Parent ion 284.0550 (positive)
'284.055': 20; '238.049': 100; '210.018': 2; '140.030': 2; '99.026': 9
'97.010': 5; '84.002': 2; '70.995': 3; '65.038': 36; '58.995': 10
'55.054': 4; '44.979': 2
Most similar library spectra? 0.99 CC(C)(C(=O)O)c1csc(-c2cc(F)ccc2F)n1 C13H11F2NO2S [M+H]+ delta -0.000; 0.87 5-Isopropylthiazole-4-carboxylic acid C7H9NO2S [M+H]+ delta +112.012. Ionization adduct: [M+H]+. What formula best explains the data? C13H11F2NO2S. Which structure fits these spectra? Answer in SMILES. CC(C)(C(=O)O)c1csc(-c2c(F)cccc2F)n1. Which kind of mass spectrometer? Orbitrap ID-X. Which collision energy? merged NCE 20/30/60.
